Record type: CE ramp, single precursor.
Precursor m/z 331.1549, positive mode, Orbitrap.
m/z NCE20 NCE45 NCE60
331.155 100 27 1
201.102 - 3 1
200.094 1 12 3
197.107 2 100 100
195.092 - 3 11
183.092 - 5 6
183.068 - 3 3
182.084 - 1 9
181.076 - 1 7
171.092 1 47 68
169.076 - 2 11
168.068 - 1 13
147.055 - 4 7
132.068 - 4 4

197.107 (C13H13N2+) becomes the base peak at high energy, while 331.155 (C20H19N4O+) holds that role at low energy.
adduct	[M+H]+
formula	C20H18N4O
smiles	c1cnc2nc(C3CCN(c4nccc5occc45)CC3)ccc2c1
